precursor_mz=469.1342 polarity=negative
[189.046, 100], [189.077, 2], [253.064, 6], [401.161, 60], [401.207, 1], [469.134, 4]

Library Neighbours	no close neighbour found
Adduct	[M-H]-
Neutral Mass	470.1424
Formula	C23H23FN4O4S
Fragments	253.064 C11H13N2O3S-
Smiles	O=C(NCCn1nc(-c2ccc(F)cc2)ccc1=O)c1ccc(S(=O)(=O)N2CCCC2)cc1
Instrument	Orbitrap ID-X
Collision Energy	NCE 20
